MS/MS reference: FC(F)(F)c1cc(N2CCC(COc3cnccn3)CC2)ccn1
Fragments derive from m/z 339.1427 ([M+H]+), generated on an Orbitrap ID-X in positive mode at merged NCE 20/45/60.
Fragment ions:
* 41.039(31) (C3H5+)
* 69.070(119) (C5H9+)
* 86.096(34) (C5H12N+)
* 97.040(22) (C4H5N2O+)
* 173.032(44) (C7H4F3N2+)
* 175.048(167) (C7H6F3N2+)
* 189.063(168) (C8H8F3N2+)
* 201.063(54) (C9H8F3N2+)
* 215.079(81) (C10H10F3N2+)
* 243.110(790) (C12H14F3N2+)
* 339.143(1000) (C16H18F3N4O+)
